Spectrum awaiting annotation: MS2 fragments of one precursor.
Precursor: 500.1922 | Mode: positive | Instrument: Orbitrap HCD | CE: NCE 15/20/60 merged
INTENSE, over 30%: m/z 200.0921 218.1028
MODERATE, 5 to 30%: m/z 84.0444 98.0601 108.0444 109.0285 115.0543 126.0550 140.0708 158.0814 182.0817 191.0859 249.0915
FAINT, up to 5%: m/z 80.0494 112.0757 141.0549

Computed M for [M+H]+: 500.1922 - 1.0073 = 499.1849
formula_candidates=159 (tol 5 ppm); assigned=C26H29NO9; error=+1.4 ppm; rdbe=13
What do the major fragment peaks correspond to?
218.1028 C9H16NO5+, loss of C17H14O4
200.0921 C9H14NO4+, loss of C17H16O5
191.0859 C15H11+, loss of C11H19NO9
182.0817 C9H12NO3+, loss of C17H18O6
158.0814 C7H12NO3+, loss of C19H18O6
126.0550 C6H8NO2+, loss of C20H22O7
98.0601 C5H8NO+, loss of C21H22O8
Suggested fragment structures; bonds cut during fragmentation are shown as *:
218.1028 *C1OC(COC)C(O)C(O)C1NC(C)=O
Molecule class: Carbohydrates and carbohydrate conjugates
Output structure COCC1OC(OC2OC(=O)C(C(O)c3ccccc3)=C2c2ccccc2)C(NC(C)=O)C(O)C1O, formula C26H29NO9.
